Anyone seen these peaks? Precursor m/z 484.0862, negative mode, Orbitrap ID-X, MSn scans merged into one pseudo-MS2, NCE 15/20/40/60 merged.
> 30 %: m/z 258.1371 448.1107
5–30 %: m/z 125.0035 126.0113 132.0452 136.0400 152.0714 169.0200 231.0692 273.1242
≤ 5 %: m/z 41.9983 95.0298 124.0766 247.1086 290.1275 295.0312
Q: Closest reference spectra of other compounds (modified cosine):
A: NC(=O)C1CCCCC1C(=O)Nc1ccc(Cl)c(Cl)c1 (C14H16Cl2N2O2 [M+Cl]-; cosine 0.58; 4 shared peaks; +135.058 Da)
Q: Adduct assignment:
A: [M+Cl]-
Q: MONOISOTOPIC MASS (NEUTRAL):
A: 449.1176
Q: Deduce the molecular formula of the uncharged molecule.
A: C21H24ClN3O4S
Q: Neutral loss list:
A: ClH (hydrogen chloride) to 448.1107
Q: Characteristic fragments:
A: 41.9983 = cyanate
Q: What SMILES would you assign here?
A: CCC1CC(C(=O)Nc2ccc(C)c(S(=O)(=O)Nc3ccc(Cl)cc3)c2)CC(=O)N1
